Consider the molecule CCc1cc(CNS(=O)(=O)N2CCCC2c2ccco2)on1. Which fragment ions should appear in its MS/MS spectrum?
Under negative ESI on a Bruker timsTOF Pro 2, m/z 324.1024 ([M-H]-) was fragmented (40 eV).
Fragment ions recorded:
strong (>30%): 79.9805 189.0336
medium (5-30%): 63.9636 64.9697 95.0265 108.0432 122.0461 123.0553 136.0759 171.0214 190.0435 200.0349
weak (<5%): 92.9934 107.0618 125.0729 190.0328
